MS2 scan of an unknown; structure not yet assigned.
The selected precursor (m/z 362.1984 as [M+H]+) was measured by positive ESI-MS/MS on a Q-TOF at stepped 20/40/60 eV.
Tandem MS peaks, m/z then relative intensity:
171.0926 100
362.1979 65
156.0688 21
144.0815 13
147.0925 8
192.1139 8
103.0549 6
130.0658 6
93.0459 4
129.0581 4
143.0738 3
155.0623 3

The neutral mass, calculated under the [M+H]+ assumption, is 362.1984 - 1.0073 = 361.1911 Da.
Neutral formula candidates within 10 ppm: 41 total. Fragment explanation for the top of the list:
C18H24FN5O2 -0.8 ppm, 98%
C19H28N3O2P -2.2 ppm, 98%
C21H23N5O +2.4 ppm, 96%
C20H28ClN3O -2.7 ppm, 96%
C18H27N5OS -6.9 ppm, 96%
Result: C21H23N5O (+2.4 ppm, RDBE 13). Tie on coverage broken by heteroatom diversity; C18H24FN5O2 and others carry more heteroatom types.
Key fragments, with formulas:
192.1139 C10H14N3O+, loss of C11H10N2
171.0926 C11H11N2+, loss of C10H13N3O
156.0688 C10H8N2+, loss of C11H16N3O
155.0623 C10H7N2+, loss of C11H17N3O
147.0925 C9H11N2+, loss of C12H13N3O
130.0658 C9H8N+, loss of C12H16N4O
129.0581 C9H7N+, loss of C12H17N4O
103.0549 C8H7+, loss of C13H17N5O
93.0459 C5H5N2+, loss of C16H19N3O
ID: C1CCCN1c1ccnc(C(=O)NC(C)c2ccccc2-n2cccn2)c1  FORMULA: C21H23N5O
